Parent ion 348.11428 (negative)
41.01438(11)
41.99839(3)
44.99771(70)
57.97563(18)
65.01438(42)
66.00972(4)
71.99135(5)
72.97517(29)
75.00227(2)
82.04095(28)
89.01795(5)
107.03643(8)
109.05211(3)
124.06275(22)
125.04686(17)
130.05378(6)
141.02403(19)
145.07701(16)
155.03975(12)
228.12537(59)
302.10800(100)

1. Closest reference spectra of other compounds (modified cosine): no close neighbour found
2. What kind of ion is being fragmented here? [M+HCOO]-
3. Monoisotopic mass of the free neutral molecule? 303.1154
4. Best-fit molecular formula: C14H17N5OS
5. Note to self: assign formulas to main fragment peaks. 302.10800 C14H16N5OS-, 155.03975 C5H7N4S-, 141.02403 C4H5N4S-, 109.05211 C4H5N4-, 107.03643 C4H3N4-, 72.97517 C2HOS-, 71.99135 C2H2NS-, 57.97563 CNS-
6. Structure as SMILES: CC(NC(=O)CSc1nc(N)cc(N)n1)c1ccccc1
7. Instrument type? Orbitrap ID-X, MSn scans merged into one pseudo-MS2
8. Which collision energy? merged NCE 15/20/40/60
